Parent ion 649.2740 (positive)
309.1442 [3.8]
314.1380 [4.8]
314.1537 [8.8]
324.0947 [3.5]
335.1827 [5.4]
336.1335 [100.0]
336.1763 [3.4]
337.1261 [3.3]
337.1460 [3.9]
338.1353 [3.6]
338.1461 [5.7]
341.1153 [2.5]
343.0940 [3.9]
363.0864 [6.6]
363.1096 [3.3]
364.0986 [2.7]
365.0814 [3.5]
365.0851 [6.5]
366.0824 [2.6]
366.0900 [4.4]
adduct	[2M+Na]+
formula	C17H19N3O3
instrument	Bruker timsTOF Pro 2
collision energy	stepped 20/40/60 eV
ccs	245.9
